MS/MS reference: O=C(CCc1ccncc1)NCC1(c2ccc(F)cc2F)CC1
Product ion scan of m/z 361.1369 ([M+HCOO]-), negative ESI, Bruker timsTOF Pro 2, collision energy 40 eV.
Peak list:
Mz: [78.033, 104.050, 132.045, 147.049, 162.072]
intensity: [3, 29, 33, 8, 100]
annotation: ["C5H4N-", "C7H6N-", "C8H6NO-", "C9H6FN-", "C10H9FN-"]
